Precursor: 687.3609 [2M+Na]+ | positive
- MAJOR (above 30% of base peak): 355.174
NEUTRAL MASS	332.1848
FORMULA	C17H24N4O3
FRAGMENTS	355.174 C17H24N4NaO3+
INSTRUMENT	Bruker timsTOF Pro 2
COLLISION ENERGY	60 eV
CCS	264.9
